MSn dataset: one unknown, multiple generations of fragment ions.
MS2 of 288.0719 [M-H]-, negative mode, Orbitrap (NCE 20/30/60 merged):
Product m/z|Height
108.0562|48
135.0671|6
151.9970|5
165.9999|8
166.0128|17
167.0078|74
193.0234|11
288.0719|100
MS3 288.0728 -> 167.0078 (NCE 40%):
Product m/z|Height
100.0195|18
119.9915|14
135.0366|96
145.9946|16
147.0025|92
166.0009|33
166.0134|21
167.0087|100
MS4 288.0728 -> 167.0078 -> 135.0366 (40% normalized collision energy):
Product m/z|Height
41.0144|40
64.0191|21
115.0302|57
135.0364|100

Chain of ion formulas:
C13H11FN5S- -(C6H7N3)-> C7H4FN2S- -(S)-> C7H4FN2-
FORMULA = C13H12FN5S
SMILES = Cc1nc(C2CN(c3nc4cccc(F)c4s3)C2)n[nH]1
